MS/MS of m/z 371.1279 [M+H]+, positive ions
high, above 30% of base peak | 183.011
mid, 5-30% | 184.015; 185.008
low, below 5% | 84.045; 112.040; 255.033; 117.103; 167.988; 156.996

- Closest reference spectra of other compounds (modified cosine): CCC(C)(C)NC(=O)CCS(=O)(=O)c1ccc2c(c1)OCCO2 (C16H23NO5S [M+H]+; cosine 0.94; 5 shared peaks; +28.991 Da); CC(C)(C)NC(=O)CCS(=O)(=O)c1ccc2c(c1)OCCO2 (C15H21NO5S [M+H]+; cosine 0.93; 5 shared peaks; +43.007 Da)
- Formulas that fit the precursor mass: C11H21Cl2FN8O (+1.8 ppm), C16H22N2O6S (+2.1 ppm), C14H24F2N2O3S2 (+2.7 ppm), C13H26N2O6S2 (-7.0 ppm); 119 CHNOPSFCl formulas within 10 ppm
- State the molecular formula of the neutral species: C16H22N2O6S
- Formula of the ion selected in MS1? C16H23N2O6S+
- Fragmentation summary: 183.011 C8H7O3S+, 112.040 C5H6NO2+, 84.045 C4H6NO+
- Which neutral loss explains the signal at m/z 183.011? C8H16N2O3
- Anyone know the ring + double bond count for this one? 7
- Compound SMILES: CC(C)NC(=O)CNC(=O)CCS(=O)(=O)c1ccc2c(c1)OCCO2
- Which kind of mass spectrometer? Bruker timsTOF Pro 2
- Collision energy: 40 eV
- CCS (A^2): 189.6
